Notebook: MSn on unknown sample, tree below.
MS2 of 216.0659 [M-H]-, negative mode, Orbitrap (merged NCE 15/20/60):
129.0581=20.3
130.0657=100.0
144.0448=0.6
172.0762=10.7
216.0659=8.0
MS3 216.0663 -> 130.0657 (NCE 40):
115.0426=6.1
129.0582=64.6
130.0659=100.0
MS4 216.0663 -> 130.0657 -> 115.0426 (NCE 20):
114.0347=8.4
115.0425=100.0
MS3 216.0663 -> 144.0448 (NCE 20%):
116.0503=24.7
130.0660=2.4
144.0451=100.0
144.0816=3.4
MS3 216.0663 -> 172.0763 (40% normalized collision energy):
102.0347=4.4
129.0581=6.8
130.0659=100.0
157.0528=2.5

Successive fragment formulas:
C12H10NO3- -(C3H2O3)-> C9H8N- -(CH3)-> C8H5N-
C12H10NO3- -(C3H4O2)-> C9H6NO-
C12H10NO3- -(CO2)-> C11H10NO-
Molecular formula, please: C12H11NO3
Predicted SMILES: Cc1ccccc1-c1noc(C)c1C(=O)O
